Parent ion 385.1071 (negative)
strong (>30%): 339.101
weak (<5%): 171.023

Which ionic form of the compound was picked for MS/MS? [M+HCOO]-. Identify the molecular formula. C15H20N2O5S. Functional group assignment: lactone; amide; sulfonamide; benzene ring. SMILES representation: CC1(C)CC(CCC(=O)Nc2ccc(S(N)(=O)=O)cc2)C(=O)O1. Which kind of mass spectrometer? Orbitrap ID-X. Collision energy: 20% (normalized).
